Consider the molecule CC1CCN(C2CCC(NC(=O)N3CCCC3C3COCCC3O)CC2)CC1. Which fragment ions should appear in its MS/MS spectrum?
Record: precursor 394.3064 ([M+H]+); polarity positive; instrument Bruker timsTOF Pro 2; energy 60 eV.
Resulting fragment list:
70.066; I=13 "C4H8N+",
79.055; I=9 "C6H7+",
81.071; I=32 "C6H9+",
100.113; I=100 "C6H14N+",
136.113; I=7 "C9H14N+",
154.123; I=39 "C9H16NO+",
172.134; I=18 "C9H18NO2+",
223.181; I=99 "C13H23N2O+"
